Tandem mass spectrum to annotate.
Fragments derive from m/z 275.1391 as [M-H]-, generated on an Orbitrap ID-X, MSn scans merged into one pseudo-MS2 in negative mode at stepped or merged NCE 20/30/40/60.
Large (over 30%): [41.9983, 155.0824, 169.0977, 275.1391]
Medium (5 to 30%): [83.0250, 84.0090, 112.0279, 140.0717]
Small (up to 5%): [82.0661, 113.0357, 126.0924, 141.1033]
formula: C15H20N2O3
smiles: c1cc(O)ccc1CC1NC(=O)C(CC(C)C)NC1=O
name: cyclo(L-Tyr-L-Leu)
